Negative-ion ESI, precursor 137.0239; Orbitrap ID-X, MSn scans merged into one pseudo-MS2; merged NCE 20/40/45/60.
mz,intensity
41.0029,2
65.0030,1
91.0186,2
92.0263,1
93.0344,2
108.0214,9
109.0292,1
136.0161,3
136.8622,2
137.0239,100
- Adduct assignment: [M-H]-
- Neutral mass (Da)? 138.0317
- Neutral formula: C7H6O3
- Assign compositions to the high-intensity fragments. 108.0214 C6H4O2-
- Anyone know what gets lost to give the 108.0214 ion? CHO
- What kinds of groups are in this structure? aldehyde, phenol, benzene ring
- What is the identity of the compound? 3,4-Dihydroxybenzaldehyde
- Structure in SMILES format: O=Cc1ccc(O)c(O)c1
